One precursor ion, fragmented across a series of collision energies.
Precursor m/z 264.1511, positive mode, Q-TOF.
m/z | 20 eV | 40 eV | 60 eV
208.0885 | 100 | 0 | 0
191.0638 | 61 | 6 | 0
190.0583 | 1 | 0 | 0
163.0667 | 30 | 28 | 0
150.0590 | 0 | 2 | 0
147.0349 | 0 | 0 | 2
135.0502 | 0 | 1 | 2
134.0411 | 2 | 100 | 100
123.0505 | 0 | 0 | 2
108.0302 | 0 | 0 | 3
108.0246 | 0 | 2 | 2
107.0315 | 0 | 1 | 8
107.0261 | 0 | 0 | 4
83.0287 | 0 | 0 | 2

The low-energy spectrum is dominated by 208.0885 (C10H11FN3O+), the high-energy spectrum by 134.0411 (C8H5FN+).
How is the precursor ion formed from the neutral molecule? [M+H]+. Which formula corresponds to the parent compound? C14H18FN3O. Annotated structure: CC(C)(C)N(CC(N)=O)Cc1ccc(F)cc1C#N.
